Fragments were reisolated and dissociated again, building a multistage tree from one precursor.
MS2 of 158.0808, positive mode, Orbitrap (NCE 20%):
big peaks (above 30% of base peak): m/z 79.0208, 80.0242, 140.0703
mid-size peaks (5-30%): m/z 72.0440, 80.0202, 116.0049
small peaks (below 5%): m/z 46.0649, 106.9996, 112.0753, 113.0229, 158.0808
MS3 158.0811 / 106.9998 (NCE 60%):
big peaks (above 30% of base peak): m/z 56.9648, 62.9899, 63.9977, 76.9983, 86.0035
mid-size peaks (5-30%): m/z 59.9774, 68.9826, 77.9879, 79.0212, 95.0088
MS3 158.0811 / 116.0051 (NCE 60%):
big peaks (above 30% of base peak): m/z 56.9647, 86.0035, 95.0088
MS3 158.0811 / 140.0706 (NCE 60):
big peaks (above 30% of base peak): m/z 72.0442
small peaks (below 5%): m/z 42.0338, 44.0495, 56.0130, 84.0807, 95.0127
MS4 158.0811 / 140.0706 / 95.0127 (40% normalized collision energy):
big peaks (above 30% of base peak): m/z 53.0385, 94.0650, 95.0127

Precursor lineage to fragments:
C7H12NO3+, minus C2H11O gives C5HNO2+
C7H12NO3+, minus H2O gives C7H10NO2+, minus C2H7N gives C5H3O2+
ADDUCT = [M+H]+
FORMULA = C7H11NO3
SMILES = CN(C)C(=O)C1CC1C(=O)O
